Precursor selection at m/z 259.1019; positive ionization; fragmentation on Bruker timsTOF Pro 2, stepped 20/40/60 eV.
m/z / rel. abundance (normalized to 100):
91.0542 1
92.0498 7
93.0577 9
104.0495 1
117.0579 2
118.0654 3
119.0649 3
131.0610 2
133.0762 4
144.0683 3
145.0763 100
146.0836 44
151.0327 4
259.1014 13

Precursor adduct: [M+H]+. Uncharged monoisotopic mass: 258.0939. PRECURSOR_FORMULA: C13H15N4S+. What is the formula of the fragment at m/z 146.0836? C9H10N2+. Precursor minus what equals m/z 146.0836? C4H5N2S. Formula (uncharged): C13H14N4S. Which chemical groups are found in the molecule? aniline nitrogen; pyridine; imidazole; thiazole. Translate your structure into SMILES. Cc1cnc(NCc2cnc3c(C)cccn23)s1.
